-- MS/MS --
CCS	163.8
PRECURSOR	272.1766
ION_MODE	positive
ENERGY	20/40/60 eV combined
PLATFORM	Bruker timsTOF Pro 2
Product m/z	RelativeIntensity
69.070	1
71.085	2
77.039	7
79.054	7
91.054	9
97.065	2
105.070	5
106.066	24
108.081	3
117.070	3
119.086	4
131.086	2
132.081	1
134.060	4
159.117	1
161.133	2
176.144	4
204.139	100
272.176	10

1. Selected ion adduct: [M+H]+
2. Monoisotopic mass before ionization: 271.1685
3. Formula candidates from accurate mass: C13H22FN3O2 (-1.0 ppm), C16H21N3O (+3.2 ppm), C15H26ClNO (-3.6 ppm), C10H23F2N3O3 (-5.3 ppm), C9H18FN9 (+8.9 ppm); 9 CHNOPSFCl formulas within 10 ppm
4. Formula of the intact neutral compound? C16H21N3O
5. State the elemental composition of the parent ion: C16H22N3O+
6. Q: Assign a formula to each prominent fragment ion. 204.139 C13H18NO+, 176.144 C12H18N+, 134.060 C8H8NO+, 108.081 C7H10N+, 106.066 C7H8N+, 91.054 C7H7+, 79.054 C6H7+, 77.039 C6H5+
7. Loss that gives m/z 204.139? C3H4N2
8. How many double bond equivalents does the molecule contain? 8
9. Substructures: amide, benzene ring, pyrazole
10. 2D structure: N(C(=O)C(CC)CC)c1cccc(Cn2cccn2)c1
